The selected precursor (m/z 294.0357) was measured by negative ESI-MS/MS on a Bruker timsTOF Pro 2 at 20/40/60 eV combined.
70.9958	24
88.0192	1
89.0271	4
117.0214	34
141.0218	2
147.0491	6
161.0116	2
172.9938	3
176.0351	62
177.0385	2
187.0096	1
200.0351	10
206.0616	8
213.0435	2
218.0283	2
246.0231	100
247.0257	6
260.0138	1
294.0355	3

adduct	[M-H]-
formula	C12H10FN3O3S
smiles	n1nc(C)c(C(=O)Nc2cc(C(=O)OC)ccc2F)s1
